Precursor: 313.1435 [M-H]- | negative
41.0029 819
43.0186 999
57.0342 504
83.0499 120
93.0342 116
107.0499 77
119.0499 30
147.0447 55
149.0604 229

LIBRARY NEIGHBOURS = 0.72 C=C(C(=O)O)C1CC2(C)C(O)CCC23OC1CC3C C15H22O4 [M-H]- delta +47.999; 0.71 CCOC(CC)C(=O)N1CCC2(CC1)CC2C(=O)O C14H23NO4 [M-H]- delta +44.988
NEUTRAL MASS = 314.1518
FORMULA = C19H22O4
PRECURSOR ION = C19H21O4-
FRAGMENTS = 149.0604 C9H9O2-; 83.0499 C5H7O-; 57.0342 C3H5O-; 43.0186 C2H3O-; 41.0029 C2HO-
CLASS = Diarylheptanoids / Linear diarylheptanoids
NP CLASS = Shikimates and Phenylpropanoids / Diarylheptanoids / Linear diarylheptanoids
SMILES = c1cc(O)ccc1CCC(O)CC(=O)CCc1ccc(O)cc1
NAME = Platyphyllonol
INSTRUMENT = Orbitrap ID-X
COLLISION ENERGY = NCE 60
